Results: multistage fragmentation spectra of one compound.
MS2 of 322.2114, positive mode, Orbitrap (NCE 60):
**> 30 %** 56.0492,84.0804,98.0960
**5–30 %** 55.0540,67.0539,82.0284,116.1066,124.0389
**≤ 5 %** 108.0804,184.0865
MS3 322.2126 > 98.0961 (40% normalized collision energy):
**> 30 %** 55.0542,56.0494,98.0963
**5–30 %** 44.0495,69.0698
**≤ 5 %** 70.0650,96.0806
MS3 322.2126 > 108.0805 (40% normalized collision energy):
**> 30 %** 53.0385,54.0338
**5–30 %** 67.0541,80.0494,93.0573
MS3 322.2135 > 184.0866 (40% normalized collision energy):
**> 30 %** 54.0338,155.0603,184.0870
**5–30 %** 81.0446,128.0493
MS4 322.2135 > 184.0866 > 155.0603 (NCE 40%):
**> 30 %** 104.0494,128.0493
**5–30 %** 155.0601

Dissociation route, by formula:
C17H28N3O3+ -(C11H16N2O3)-> C6H12N+
C17H28N3O3+ -(C10H18N2O3)-> C7H10N+
{"adduct": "[M+H]+", "formula": "C17H27N3O3", "smiles": "Cc1cc(CC(=O)N2CCC(OCCN3CCCC3)CC2)on1"}
